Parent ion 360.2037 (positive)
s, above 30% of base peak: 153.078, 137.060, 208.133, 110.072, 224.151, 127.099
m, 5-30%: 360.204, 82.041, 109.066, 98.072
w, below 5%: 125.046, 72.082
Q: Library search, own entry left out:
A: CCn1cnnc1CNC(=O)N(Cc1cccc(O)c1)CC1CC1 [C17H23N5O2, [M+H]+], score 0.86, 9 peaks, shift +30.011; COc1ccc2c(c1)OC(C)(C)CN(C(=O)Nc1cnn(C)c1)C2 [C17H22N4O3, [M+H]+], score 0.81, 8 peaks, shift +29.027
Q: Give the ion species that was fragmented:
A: [M+H]+
Q: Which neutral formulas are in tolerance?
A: C12H31Cl2N7O (-0.8 ppm), C10H27ClFN9O2 (+1.1 ppm), C18H25N5O3 (+1.9 ppm), C12H27F2N5O5 (-4.5 ppm); 39 CHNOPSFCl formulas within 10 ppm
Q: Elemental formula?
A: C18H25N5O3
Q: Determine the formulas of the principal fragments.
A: 224.151 C10H18N5O+, 208.133 C12H18NO2+, 153.078 C6H9N4O+, 137.060 C8H9O2+, 110.072 C5H8N3+
Q: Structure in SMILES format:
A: CCn1ncnc1CNC(=O)N1Cc2ccc(OC)cc2OC(C)(C)C1
Q: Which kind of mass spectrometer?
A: Bruker timsTOF Pro 2
Q: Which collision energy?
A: stepped 20/40/60 eV
Q: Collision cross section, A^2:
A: 186.4
